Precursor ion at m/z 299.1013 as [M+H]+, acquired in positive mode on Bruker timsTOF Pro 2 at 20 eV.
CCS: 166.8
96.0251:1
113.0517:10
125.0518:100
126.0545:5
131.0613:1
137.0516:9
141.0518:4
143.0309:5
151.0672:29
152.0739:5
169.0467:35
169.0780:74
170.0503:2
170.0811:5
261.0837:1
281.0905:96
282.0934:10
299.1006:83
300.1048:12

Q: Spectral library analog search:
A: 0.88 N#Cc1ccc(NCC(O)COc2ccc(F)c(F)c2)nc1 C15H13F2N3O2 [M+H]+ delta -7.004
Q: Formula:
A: C14H13F3N2O2
Q: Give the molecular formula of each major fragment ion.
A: 281.0905 C14H12F3N2O+
Q: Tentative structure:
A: OC(CNc1cccc(F)n1)COc1ccc(F)c(F)c1
Q: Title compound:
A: 1-(3,4-difluorophenoxy)-3-[(6-fluoropyridin-2-yl)amino]propan-2-ol
